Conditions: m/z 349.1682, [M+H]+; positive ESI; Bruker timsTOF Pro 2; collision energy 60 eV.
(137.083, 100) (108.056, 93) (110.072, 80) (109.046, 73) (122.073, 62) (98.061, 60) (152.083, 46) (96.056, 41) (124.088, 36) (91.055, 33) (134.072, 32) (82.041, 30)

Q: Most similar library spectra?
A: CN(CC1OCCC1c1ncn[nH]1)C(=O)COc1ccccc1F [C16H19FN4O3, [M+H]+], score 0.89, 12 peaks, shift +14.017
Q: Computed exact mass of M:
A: 348.1598
Q: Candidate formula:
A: C17H21FN4O3
Q: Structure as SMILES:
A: N(C)(CC1OCCC1c1ncn[nH]1)C(=O)COc1cc(C)ccc1F
